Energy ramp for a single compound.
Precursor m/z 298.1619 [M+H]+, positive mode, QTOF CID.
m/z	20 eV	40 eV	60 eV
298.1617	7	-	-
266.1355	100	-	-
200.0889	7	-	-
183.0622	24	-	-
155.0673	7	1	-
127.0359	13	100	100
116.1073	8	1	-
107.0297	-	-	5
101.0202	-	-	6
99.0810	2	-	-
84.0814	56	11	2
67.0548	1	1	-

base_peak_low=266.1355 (C15H18F2NO+); base_peak_high=127.0359 (C7H5F2+)
FRAGMENTS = 266.1355 C15H18F2NO+, 183.0622 C10H9F2O+, 127.0359 C7H5F2+, 84.0814 C5H10N+
FORMULA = C16H21F2NO2
NAME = 4-(2,5-difluorophenyl)-N-[(1R,2S)-2-(methoxymethyl)cyclobutyl]butanamide
SMILES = COCC1CCC1NC(=O)CCCc1cc(F)ccc1F
